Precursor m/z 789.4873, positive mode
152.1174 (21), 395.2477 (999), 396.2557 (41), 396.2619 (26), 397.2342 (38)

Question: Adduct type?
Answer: [2M+H]+
Question: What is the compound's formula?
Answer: C20H34N4O2S
Question: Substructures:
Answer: sulfonamide, piperidine
Question: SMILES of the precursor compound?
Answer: C1CCCCc2nnc(C3CCCN(S(=O)(=O)CCC4CCCCC4)C3)n21
Question: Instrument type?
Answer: Bruker timsTOF Pro 2
Question: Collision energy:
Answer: 60 eV
Question: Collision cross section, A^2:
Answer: 274.5
